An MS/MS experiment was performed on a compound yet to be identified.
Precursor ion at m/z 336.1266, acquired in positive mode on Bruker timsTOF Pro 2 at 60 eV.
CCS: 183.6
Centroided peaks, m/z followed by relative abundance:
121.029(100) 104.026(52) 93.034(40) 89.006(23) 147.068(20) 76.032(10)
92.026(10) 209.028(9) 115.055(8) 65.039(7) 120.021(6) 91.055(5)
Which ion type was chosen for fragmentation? [M+H]+
MONOISOTOPIC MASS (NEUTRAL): 335.1191
Can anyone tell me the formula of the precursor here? C17H22NO4S+
Proposed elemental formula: C17H21NO4S
Which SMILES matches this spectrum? S(=O)(=O)(c1ccc(C(=O)N2CCOCC3(CC3)C2)cc1)C1CC1
Identify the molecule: 8-[4-(cyclopropanesulfonyl)benzoyl]-5-oxa-8-azaspiro[2.6]nonane
